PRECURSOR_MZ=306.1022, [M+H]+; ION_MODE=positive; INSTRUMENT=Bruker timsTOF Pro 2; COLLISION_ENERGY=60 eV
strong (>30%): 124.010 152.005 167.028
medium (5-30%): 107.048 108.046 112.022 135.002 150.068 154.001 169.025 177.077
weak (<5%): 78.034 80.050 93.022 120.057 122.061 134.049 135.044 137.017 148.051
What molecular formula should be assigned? C13H15N5O2S
How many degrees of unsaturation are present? 9
Which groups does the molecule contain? amide; methoxy; thioether; pyridine
Resolved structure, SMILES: C1CC1NC(=O)CSc1nncn1-c1ccc(OC)nc1
